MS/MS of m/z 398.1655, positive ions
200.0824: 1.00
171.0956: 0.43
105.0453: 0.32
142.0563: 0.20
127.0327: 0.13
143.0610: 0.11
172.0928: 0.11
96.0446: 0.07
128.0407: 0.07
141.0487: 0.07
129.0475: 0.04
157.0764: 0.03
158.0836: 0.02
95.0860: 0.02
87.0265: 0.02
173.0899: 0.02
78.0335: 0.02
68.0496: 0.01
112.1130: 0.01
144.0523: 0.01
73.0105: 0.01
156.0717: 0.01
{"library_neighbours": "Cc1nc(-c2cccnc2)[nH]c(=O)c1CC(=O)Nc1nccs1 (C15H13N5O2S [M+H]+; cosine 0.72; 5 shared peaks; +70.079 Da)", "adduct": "[M+H]+", "formula": "C20H23N5O2S", "smiles": "CCc1sc(NC(=O)Cc2c(C)nc(-c3cccnc3)[nH]c2=O)nc1CCC", "instrument": "Bruker timsTOF Pro 2", "collision_energy": "60 eV", "ccs": "203.2"}
